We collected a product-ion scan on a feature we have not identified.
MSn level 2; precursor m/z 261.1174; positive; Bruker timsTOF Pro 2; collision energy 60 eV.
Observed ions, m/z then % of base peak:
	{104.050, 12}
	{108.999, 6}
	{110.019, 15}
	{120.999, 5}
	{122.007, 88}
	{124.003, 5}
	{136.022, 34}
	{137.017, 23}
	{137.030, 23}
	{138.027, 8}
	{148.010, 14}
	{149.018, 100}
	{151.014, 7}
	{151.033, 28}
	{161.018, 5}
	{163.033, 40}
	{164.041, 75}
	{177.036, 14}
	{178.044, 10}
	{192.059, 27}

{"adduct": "[M+H]+", "neutral_mass": "260.1096", "fragments": "192.059 C9H10N3S+, 164.041 C8H8N2S+, 163.033 C8H7N2S+, 151.033 C7H7N2S+, 149.018 C7H5N2S+", "formula": "C13H16N4S", "rdbe": "8", "smiles": "CCc1cc2c(NCC(C)(C)C#N)ncnc2s1"}
